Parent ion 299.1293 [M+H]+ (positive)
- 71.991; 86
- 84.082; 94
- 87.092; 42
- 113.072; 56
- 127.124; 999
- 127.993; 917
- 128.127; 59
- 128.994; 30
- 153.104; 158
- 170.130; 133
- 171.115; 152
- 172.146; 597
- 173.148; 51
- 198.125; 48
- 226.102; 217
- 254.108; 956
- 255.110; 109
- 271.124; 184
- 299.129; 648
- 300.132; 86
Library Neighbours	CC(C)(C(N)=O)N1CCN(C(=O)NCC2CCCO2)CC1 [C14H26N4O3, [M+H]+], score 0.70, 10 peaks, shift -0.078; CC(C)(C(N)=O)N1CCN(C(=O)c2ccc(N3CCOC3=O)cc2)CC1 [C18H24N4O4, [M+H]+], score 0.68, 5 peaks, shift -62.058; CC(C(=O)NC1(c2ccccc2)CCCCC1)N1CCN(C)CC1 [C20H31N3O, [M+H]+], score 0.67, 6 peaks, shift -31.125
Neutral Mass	298.1212
Formula	C11H18N6O2S
Fragments	254.108 C10H16N5OS+, 172.146 C8H18N3O+, 170.130 C8H16N3O+, 153.104 C8H13N2O+, 127.993 C3H2N3OS+, 127.124 C7H15N2+, 113.072 C5H9N2O+, 84.082 C5H10N+
Smiles	CC(C)(C(N)=O)N1CCN(C(=O)Nc2cnns2)CC1
Instrument	Bruker timsTOF Pro 2
Collision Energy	stepped 20/40/60 eV
Ccs	171.7
